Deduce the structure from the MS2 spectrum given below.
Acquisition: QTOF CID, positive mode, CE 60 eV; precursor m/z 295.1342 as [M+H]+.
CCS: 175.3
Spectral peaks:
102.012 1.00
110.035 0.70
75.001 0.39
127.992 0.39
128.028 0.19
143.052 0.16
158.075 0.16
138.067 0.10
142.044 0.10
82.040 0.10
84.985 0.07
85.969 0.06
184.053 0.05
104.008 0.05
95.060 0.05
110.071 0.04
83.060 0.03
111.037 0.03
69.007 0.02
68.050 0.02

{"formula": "C12H18N6OS", "smiles": "CCn1cc(NC(=O)Nc2nnc(C(C)(C)C)s2)cn1", "name": "1-(5-tert-butyl-1,3,4-thiadiazol-2-yl)-3-(1-ethyl-1H-pyrazol-4-yl)urea"}
